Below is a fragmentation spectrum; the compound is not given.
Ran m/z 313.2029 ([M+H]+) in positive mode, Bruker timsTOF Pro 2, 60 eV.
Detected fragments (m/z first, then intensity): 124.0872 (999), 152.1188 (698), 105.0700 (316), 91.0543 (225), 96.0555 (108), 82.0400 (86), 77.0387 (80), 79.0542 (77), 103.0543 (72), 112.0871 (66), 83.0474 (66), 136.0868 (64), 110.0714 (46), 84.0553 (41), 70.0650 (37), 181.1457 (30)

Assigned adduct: [M+H]+. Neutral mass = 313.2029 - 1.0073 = 312.1956 Da.
Of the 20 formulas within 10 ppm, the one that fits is C18H24N4O (+2.0 ppm, RDBE 9).
Fragment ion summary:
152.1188 C8H14N3+, loss of C10H11NO
124.0872 C6H10N3+, loss of C12H15NO
105.0700 C8H9+, loss of C10H16N4O
103.0543 C8H7+, loss of C10H18N4O
96.0555 C4H6N3+, loss of C14H19NO
91.0543 C7H7+, loss of C11H18N4O; benzyl/tropylium
82.0400 C3H4N3+, loss of C15H21NO
79.0542 C6H7+, loss of C12H18N4O
77.0387 C6H5+, loss of C12H20N4O; phenyl
Portions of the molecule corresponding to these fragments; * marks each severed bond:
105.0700 *CCc1ccccc1
103.0543 *CCc1ccccc1
96.0555 *c1nncn1CC
91.0543 *Cc1ccccc1
Verdict: CCn1cnnc1C1CCCN(C(=O)CCc2ccccc2)C1 (formula C18H24N4O).
